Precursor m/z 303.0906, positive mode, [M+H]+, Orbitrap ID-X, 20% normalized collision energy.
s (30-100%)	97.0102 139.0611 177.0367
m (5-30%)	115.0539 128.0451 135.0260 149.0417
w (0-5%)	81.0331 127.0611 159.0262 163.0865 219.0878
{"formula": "C14H14N4O2S", "rdbe": "10", "smiles": "Cn1cc(C(=O)N(Cc2ccoc2)Cc2cccs2)nn1"}
